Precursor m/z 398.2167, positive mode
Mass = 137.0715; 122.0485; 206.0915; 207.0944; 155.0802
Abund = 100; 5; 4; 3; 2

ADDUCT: [M+Na]+
NEUTRAL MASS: 375.2270
FORMULA: C19H29N5O3
SMILES: COC1CC(c2nnc(C)o2)N(C(=O)c2cc(C(C)C)n(C(C)(C)C)n2)C1
INSTRUMENT: Bruker timsTOF Pro 2
COLLISION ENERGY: 60 eV
CCS: 203.4
